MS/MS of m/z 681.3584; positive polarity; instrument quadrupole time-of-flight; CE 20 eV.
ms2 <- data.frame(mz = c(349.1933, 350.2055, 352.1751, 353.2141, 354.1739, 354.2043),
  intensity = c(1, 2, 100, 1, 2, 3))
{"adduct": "[2M+Na]+", "formula": "C17H23N5O2", "fragments": "352.1751 C17H23N5NaO2+"}
